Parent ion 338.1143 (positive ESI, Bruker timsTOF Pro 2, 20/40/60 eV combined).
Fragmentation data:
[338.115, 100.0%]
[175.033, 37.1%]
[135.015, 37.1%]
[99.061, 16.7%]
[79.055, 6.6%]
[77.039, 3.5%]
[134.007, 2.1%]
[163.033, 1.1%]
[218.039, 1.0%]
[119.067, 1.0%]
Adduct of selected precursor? [M+H]+
Give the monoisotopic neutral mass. 337.1060
Annotated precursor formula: C16H18F2N3OS+
For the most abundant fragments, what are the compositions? 99.061 C6H8F+
Which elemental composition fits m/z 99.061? C6H8F+
To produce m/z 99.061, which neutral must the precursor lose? C10H10FN3OS
What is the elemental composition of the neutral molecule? C16H17F2N3OS
Rings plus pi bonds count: 9
Detected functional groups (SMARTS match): amide; pyridine; thiazole
Structure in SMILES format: O=C(NCc1nc(-c2ccccn2)cs1)C1(C(F)F)CCCC1
